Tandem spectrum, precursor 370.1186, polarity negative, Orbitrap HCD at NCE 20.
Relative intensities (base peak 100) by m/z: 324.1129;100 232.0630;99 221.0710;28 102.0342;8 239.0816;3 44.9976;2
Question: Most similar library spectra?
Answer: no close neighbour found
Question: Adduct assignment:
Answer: [M+HCOO]-
Question: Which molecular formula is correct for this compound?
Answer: C21H15N3O
Question: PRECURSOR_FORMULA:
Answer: C22H16N3O3-
Question: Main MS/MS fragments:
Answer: 324.1129 C21H14N3O-, 232.0630 C15H8N2O-, 221.0710 C14H9N2O-, 102.0342 C7H4N-
Question: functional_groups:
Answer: amide; nitrile; benzene ring
Question: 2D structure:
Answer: N#Cc1ccc(C=Nc2ccccc2C(=O)Nc2ccccc2)cc1
